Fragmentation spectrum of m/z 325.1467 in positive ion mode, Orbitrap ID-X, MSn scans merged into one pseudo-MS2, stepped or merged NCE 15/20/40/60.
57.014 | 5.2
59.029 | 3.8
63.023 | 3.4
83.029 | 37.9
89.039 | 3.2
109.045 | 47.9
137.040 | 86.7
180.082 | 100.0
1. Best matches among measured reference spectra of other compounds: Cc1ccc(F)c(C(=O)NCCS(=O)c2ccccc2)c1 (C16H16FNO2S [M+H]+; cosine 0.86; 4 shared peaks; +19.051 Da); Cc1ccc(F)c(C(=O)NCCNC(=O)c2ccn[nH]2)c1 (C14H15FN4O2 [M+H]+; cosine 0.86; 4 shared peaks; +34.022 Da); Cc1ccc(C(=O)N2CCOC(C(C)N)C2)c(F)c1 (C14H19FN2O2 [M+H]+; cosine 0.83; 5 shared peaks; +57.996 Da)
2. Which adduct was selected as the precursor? [M+H]+
3. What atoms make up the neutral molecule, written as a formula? C18H17FN4O
4. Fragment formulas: 180.082 C10H11FNO+, 137.040 C8H6FO+, 109.045 C7H6F+
5. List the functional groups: amide; benzene ring; aryl fluoride
6. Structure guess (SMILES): Cc1cccc(C(=O)NCCn2cc(-c3ccccc3)nn2)c1F
